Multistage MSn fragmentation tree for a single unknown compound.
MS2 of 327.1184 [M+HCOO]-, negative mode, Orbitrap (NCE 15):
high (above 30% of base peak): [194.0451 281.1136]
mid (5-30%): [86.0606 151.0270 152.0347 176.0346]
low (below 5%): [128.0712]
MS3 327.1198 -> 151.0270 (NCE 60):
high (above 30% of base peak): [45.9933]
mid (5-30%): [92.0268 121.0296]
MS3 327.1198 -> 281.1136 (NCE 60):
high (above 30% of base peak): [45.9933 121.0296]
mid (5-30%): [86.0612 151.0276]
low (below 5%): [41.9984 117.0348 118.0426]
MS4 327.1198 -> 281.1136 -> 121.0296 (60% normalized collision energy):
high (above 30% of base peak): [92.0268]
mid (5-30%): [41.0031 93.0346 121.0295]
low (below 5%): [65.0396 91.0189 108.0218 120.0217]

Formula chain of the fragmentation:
C14H19N2O7- -(C7H14NO4)-> C7H5NO3-
C14H19N2O7- -(CH2O2)-> C13H17N2O5- -(C6H12N2O3)-> C7H5O2-
Provide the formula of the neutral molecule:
C13H18N2O5
Into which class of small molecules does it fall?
Benzenoids > Benzene and substituted derivatives
Proposed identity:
Corynecin III
Proposed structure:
CC(C)C(=O)NC(CO)C(O)c1ccc([N+](=O)[O-])cc1
